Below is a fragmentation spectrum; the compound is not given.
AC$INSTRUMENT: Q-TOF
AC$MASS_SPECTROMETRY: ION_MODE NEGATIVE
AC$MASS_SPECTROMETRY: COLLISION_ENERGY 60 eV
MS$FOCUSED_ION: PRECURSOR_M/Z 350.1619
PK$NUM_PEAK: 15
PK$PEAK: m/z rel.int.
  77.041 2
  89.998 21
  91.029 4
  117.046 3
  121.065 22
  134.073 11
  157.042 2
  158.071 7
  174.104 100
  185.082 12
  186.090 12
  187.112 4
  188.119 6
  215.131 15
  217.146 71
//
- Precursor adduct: [M-H]-
- What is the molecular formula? C19H21N5O2
- SMILES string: Cc1oc(C#N)cc1C(=O)N1CC(c2nc(C3CC3)n[nH]2)C(C2CC2)C1
